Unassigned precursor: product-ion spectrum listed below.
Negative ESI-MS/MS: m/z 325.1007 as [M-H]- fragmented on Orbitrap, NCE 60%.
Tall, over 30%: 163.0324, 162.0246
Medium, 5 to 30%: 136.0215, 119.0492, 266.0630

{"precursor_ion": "C18H17N2O2S-", "fragments": "266.0630 C16H12NOS-; 163.0324 C8H7N2S-; 162.0246 C8H6N2S-; 136.0215 C7H6NS-; 119.0492 C8H7O-", "formula": "C18H18N2O2S", "name": "3-(4-methoxyphenyl)-N-(6-methyl-1,3-benzothiazol-2-yl)propanamide", "smiles": "COc1ccc(CCC(=O)Nc2nc3ccc(C)cc3s2)cc1"}
